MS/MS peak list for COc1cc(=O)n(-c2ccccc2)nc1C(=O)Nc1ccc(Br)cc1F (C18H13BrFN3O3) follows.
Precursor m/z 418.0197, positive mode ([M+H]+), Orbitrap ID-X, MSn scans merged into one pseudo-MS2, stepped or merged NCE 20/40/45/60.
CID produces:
mid-size peaks: 187.950 [C6H4BrFN+]. big peaks: 51.023	77.038 [C6H5+]	95.049	105.044	229.061 [C12H9N2O3+]	418.019 [C18H14BrFN3O3+].
